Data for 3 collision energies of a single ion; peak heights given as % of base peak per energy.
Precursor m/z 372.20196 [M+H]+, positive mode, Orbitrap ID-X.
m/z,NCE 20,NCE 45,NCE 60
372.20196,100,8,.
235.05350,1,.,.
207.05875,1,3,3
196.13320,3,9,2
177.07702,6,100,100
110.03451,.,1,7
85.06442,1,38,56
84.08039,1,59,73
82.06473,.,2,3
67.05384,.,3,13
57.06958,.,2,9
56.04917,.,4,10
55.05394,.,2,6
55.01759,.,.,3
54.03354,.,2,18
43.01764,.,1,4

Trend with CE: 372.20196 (C19H26N5O3+) dominant early, 177.07702 (C8H9N4O+) dominant late.
State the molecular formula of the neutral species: C19H25N5O3
Proposed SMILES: O=C(C1CCCCO1)N1CCC(COc2ccc3nnc(C4CC4)n3n2)C1
